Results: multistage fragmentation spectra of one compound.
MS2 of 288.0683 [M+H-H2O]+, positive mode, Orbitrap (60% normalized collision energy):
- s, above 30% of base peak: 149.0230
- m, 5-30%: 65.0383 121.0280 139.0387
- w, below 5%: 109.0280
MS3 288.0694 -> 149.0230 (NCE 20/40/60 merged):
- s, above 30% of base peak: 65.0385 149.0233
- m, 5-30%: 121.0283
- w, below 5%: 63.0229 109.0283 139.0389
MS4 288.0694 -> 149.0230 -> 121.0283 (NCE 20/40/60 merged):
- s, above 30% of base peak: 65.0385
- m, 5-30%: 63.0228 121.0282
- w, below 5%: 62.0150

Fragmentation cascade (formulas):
C15H14NO3S+ -(C7H9NS)-> C8H5O3+ -(CO)-> C7H5O2+
- Based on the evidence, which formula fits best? C15H15NO4S
- What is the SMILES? O=C(NCC(C)(O)c1cccs1)c1ccc2c(c1)OCO2
